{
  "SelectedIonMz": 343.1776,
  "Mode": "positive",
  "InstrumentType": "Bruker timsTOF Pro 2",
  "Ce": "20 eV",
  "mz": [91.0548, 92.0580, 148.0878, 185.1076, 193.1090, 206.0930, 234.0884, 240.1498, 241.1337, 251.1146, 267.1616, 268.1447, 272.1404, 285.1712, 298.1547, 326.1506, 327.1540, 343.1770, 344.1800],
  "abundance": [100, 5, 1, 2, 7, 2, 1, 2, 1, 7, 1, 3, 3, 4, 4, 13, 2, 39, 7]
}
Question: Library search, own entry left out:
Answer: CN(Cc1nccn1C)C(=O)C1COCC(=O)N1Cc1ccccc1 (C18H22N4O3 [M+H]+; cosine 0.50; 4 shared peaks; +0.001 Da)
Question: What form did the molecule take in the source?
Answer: [M+H]+
Question: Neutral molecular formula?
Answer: C18H22N4O3
Question: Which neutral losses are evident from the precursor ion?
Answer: H3N (ammonia) to 326.1506
Question: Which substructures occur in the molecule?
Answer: amide; benzene ring; pyrrolidine; pyrazole
Question: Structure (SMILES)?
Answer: Cn1cc(C2CN(C(=O)COCc3ccccc3)CC2C(N)=O)cn1
